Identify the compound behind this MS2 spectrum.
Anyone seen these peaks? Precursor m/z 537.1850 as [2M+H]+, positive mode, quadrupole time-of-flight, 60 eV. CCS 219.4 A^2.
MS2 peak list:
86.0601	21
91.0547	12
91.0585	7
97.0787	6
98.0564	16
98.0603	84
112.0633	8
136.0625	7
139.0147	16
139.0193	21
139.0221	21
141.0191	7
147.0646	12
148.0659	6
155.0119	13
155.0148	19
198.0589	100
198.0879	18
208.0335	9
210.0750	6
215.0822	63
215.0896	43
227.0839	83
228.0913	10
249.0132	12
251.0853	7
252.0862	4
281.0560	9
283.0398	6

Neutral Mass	268.0882
Precursor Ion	C24H33N4O6S2+
Fragments	227.0839 C10H15N2O2S+; 198.0589 C9H12NO2S+; 139.0221 C7H7OS+; 98.0603 C5H8NO+; 86.0601 C4H8NO+
Formula	C12H16N2O3S
Rdbe	6
Groups	lactam, sulfonamide, benzene ring
Smiles	C1CNC(=O)CCN1S(=O)(=O)c1ccc(C)cc1
